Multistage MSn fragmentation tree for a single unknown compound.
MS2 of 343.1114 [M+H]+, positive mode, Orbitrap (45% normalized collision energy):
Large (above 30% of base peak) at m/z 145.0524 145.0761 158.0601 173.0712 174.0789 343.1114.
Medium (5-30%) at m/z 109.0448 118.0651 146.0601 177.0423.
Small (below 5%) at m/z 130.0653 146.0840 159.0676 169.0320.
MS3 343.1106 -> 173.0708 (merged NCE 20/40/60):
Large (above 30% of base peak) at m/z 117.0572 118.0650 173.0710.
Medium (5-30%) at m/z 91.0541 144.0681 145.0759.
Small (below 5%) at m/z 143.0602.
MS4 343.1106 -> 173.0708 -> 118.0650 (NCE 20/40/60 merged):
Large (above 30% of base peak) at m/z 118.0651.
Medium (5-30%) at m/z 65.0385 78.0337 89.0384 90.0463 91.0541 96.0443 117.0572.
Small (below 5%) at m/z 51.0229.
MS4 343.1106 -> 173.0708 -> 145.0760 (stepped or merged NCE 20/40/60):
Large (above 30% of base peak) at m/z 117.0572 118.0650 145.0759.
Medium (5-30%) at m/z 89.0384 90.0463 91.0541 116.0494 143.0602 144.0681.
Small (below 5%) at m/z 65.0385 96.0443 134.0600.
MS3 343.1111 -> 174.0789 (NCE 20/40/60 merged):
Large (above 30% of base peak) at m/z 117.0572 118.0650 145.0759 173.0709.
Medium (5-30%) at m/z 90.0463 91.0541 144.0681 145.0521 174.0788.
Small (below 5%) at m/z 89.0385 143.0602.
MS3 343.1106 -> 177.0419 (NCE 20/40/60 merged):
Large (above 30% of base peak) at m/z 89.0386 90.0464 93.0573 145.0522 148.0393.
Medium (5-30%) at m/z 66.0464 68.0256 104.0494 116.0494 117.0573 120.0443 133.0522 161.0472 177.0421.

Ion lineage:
C18H19N2O3S+ -(C8H10O2S)-> C10H9N2O+ -(C2HNO)-> C8H8N+
C18H19N2O3S+ -(C8H10O2S)-> C10H9N2O+ -(CO)-> C9H9N2+
C18H19N2O3S+ -(C8H9O2S)-> C10H10N2O+
Based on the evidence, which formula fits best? C18H18N2O3S. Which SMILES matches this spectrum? Cc1ccc(C)c(S(=O)(=O)NCc2ccc(-c3ccco3)nc2)c1.
